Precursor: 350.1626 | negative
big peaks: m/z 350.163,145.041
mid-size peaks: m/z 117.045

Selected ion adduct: [M-H]-. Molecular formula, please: C19H21N5O2. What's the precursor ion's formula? C19H20N5O2-. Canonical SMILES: Cn1nc(C2CCCCC2)cc1NC(=O)c1n[nH]c2ccccc2c1=O. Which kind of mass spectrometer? Bruker timsTOF Pro 2. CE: 40 eV. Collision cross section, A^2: 194.5.
